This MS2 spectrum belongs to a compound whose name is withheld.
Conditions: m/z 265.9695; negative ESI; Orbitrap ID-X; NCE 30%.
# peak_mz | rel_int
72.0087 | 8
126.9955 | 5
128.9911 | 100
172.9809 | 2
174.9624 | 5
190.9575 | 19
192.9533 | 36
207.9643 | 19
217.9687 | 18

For [M-H]- the neutral molecule weighs 265.9695 + 1.0073 = 266.9768.
18 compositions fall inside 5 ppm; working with C8H7ClFNO4S (-0.2 ppm; RDBE 5).
Here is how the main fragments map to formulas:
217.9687 C7H5ClNO3S-, loss of CHFO
207.9643 C6H4ClFNO2S-, loss of C2H2O2
192.9533 C6H3ClFO2S-, loss of C2H3NO2
174.9624 C6H4ClO2S-, loss of C2H2FNO2
128.9911 C6H3ClF-, loss of C2H3NO4S
72.0087 C2H2NO2-, loss of C6H4ClFO2S
Interpreted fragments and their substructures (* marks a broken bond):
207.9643 *NS(=O)(=O)c1cc(Cl)ccc1F
192.9533 *S(=O)(=O)c1cc(Cl)ccc1F
174.9624 *c1ccc(Cl)cc1S(*)(=O)=O
128.9911 *c1cc(Cl)ccc1F
Candidate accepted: O=C(O)CNS(=O)(=O)c1cc(Cl)ccc1F, C8H7ClFNO4S.
